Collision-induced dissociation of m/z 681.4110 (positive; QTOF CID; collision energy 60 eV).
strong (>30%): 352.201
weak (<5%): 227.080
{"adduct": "[2M+Na]+", "formula": "C19H27N3O2", "smiles": "CN(CC(=O)Nc1cccc(N2CCCC2=O)c1)C1CCCCC1"}
